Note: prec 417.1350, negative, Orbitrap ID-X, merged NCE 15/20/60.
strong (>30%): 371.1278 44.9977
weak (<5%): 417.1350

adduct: [M+HCOO]-
neutral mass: 372.1353
candidate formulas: C17H20N6O2S (-0.1 ppm), C17H17F5N4 (-1.5 ppm), C16H21F5O4 (+2.1 ppm), C19H21ClN4O2 (+4.0 ppm), C15H25N4O3PS (-4.6 ppm); 50 CHNOPSFCl formulas within 5 ppm
formula: C19H21ClN4O2
fragments: 371.1278 C19H20ClN4O2-
rdbe: 11
smiles: CNc1ccc(Cl)c(C(=O)NC2CCN(C(=O)c3ccncc3)CC2)c1
